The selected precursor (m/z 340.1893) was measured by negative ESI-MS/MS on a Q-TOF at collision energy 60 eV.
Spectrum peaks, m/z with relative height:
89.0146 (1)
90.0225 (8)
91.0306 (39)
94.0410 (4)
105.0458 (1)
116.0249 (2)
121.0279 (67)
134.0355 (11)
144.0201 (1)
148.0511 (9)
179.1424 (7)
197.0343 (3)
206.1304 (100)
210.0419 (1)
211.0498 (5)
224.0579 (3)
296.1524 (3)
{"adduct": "[M-H]-", "neutral_mass": "341.1964", "candidate_formulas": "C17H23N7O (+0.5 ppm), C14H24FN7O2 (-2.9 ppm), C16H27F4NO2 (-3.6 ppm); 30 CHNOPSFCl formulas within 10 ppm", "formula": "C17H23N7O", "fragments": "206.1304 C11H16N3O-, 148.0511 C7H6N3O-, 94.0410 C4H4N3-", "smiles": "CC(Cc1cc(NC(=O)c2cnc3c(c2)nnn3C)[nH]n1)C(C)(C)C"}
